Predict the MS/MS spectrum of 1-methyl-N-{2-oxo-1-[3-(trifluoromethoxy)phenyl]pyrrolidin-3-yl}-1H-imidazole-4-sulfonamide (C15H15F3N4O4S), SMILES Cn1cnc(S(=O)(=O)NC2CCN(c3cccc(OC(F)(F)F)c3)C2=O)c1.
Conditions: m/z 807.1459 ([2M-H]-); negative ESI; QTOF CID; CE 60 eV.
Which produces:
# intense (> 30 %)
145.007 / 186.034 [C6H8N3O2S-]
# moderate (5–30 %)
150.066 / 214.029 [C7H8N3O3S-]
# faint (≤ 5 %)
81.046 [C4H5N2-]
